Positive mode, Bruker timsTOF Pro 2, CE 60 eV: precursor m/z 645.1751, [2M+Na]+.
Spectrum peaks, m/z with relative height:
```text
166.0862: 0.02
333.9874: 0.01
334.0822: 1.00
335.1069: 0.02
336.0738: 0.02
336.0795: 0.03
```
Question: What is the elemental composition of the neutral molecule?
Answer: C15H18ClNO4
Question: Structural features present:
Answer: carboxylic acid; tertiary amine; benzene ring; morpholine; aryl chloride
Question: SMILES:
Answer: O=C(O)c1cccc(Cl)c1CN1CCOC2COCCC21
